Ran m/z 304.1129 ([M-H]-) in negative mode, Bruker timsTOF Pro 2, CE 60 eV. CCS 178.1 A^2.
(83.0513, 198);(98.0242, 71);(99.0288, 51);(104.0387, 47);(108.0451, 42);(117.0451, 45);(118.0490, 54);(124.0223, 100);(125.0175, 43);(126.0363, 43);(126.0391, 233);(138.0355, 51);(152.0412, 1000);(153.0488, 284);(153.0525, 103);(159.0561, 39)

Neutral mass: 305.1198
What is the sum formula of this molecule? C15H19N3O2S
Output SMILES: Cc1noc(C)c1CCC(=O)Nc1nc2c(s1)CCCC2
Chemical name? 3-(3,5-dimethyl-1,2-oxazol-4-yl)-N-(4,5,6,7-tetrahydro-1,3-benzothiazol-2-yl)propanamide
